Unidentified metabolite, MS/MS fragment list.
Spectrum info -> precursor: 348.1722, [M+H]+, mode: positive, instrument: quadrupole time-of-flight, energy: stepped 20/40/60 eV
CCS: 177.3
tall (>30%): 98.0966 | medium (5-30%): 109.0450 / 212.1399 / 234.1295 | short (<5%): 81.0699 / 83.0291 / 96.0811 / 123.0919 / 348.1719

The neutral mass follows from [M+H]+ as 348.1722 - 1.0073 = 347.1649 Da.
Of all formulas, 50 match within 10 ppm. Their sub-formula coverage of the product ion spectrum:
C18H22FN3O3 +1.2 ppm, 100%
C16H24F3N3S +1.8 ppm, 100%
C15H23F2N3O4 -2.1 ppm, 100%
Peak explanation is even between C18H22FN3O3 and C16H24F3N3S. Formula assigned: C18H22FN3O3 (+1.2 ppm, RDBE 9).
Fragment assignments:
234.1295 C14H17FNO+, loss of C4H6N2O2
212.1399 C10H18N3O2+, loss of C8H5FO
109.0450 C7H6F+, loss of C11H17N3O3; fluorobenzyl
98.0966 C6H12N+, loss of C12H11FN2O3
Verdict: 2-(2-fluorophenyl)-1-{2-[5-(methoxymethyl)-1,2,4-oxadiazol-3-yl]azepan-1-yl}ethan-1-one, formula C18H22FN3O3, SMILES COCc1nc(C2CCCCCN2C(=O)Cc2ccccc2F)no1.
